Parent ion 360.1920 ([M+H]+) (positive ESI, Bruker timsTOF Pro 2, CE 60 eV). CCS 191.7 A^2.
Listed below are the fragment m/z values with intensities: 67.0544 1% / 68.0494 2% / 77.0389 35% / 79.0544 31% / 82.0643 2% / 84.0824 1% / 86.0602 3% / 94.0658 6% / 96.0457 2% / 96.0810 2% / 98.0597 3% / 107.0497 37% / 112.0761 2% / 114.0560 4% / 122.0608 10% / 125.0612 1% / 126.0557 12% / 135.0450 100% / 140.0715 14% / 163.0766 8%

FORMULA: C19H25N3O4
SMILES: O=C(NC)C1CC(=O)N(C2CN(C(=O)c3ccc(OCC)c(C)c3)C2)C1
